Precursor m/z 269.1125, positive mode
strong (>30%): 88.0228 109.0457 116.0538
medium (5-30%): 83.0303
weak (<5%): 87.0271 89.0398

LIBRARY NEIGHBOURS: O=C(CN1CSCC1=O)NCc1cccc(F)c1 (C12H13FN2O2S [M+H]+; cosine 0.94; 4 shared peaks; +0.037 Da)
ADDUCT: [M+H]+
NEUTRAL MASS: 268.1046
FORMULA: C13H17FN2OS
FRAGMENTS: 116.0538 C5H10NS+, 109.0457 C7H6F+, 88.0228 C3H6NS+
DIAGNOSTIC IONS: 109.0457 = fluorobenzyl
SMILES: O=C(CN1CCSCC1)NCc1ccc(F)cc1
INSTRUMENT: Bruker timsTOF Pro 2
COLLISION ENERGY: 60 eV
CCS: 166.8
